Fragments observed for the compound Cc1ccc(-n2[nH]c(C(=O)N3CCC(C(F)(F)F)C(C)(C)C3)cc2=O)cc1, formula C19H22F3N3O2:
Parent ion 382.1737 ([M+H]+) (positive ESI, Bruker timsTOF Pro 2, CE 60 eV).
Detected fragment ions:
77.0393; 11.7 / 79.0548; 16.1 / 106.0658; 11.7 / 118.0661; 12.3 / 130.0626; 25.6 / 146.0615; 34.8 / 158.0487; 12.0 / 201.0665; 100.0 [C11H9N2O2+]
